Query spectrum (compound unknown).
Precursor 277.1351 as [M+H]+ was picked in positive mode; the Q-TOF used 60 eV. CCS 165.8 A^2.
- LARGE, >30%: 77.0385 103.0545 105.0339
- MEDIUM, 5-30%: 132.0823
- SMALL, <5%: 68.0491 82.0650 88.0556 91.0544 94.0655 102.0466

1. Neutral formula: C15H17FN2O2
2. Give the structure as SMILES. C1C(F)CC(CO)N1Cc1ncc(-c2ccccc2)o1
